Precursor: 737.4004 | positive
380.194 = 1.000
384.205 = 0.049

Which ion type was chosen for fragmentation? [2M+Na]+
What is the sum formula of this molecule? C20H27N3O3
Instrument: Bruker timsTOF Pro 2
CE: 20/40/60 eV combined
CCS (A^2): 273.3
